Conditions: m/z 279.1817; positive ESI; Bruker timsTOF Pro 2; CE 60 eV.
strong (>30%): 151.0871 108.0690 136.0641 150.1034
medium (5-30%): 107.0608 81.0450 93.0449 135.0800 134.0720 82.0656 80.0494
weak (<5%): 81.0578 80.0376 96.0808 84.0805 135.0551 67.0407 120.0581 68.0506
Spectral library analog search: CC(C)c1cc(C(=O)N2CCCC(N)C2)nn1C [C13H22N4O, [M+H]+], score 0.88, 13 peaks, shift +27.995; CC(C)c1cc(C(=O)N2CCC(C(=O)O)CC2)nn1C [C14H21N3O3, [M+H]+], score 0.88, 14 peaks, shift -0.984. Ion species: [M+H]+. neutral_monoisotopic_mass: 278.1743. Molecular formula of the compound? C14H22N4O2. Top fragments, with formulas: 151.0871 C8H11N2O+, 150.1034 C8H12N3+, 136.0641 C7H8N2O+, 134.0720 C7H8N3+, 108.0690 C6H8N2+, 107.0608 C6H7N2+, 93.0449 C5H5N2+, 81.0450 C4H5N2+. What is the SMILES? CCC1C(=O)NCCN1C(=O)c1cc(C(C)C)n(C)n1. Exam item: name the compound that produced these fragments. 3-ethyl-4-[1-methyl-5-(propan-2-yl)-1H-pyrazole-3-carbonyl]piperazin-2-one.
